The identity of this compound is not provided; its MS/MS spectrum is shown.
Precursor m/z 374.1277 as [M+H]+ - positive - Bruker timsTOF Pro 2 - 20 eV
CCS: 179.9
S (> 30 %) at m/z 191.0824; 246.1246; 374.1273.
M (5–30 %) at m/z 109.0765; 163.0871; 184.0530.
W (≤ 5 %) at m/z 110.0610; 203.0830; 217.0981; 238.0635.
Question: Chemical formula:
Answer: C19H20ClN3O3
Question: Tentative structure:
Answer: CN(C(=O)C1CC(=O)N(CCOc2ccccc2Cl)C1)c1cccnc1
